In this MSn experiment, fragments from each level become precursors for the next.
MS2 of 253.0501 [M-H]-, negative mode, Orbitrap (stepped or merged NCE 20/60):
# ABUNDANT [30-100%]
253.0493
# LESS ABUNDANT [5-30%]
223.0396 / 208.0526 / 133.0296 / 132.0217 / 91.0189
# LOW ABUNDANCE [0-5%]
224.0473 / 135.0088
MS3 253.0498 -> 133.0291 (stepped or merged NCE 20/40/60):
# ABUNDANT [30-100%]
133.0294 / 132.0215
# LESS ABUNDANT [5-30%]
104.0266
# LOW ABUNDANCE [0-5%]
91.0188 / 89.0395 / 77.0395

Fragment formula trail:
C15H9O4- -(C7H4O2)-> C8H5O2-
{"formula": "C15H10O4", "smiles": "O=c1c(-c2ccc(O)cc2)coc2cc(O)ccc12", "name": "daidzein"}
